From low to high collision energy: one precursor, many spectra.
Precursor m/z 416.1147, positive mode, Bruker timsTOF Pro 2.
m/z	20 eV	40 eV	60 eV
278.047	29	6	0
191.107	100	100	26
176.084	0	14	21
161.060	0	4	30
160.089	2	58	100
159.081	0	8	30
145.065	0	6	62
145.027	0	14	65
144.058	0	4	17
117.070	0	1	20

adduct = [M+H]+
formula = C19H20F3NO4S
name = 2-(3,4-dimethoxyphenyl)-1-[4-(trifluoromethyl)benzenesulfonyl]pyrrolidine
smiles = COc1ccc(C2CCCN2S(=O)(=O)c2ccc(C(F)(F)F)cc2)cc1OC
